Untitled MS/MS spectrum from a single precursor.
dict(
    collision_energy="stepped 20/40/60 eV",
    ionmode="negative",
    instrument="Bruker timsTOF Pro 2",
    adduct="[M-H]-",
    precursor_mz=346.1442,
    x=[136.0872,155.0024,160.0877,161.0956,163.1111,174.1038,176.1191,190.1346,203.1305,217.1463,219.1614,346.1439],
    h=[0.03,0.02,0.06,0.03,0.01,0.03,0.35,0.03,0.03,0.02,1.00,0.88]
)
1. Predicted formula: C17H22ClN5O
2. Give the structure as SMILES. c1(C2CN(C(=O)c3cc(Cl)c[nH]3)CC2C2CC2)nc(C(C)C)n[nH]1
